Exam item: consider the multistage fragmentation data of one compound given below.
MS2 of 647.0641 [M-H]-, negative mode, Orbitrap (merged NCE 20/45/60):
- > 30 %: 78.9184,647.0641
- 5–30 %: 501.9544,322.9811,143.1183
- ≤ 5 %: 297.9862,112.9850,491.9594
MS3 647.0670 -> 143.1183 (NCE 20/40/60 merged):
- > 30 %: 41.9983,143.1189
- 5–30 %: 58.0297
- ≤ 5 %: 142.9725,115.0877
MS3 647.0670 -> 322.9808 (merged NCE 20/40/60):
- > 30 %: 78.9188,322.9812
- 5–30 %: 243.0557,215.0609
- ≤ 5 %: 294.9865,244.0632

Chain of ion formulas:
C31H29Br2N4O2- -(C24H14Br2N2O)-> C7H15N2O-
C31H29Br2N4O2- -(C15H21BrN2O)-> C16H8BrN2O-
FORMULA: C31H30Br2N4O2
SMILES: [nH]1c(=O)c(C2=NN(C(=O)CCN(CC)CC)C(c3ccc(Br)cc3)C2)c(-c2ccccc2)c2cc(Br)ccc12
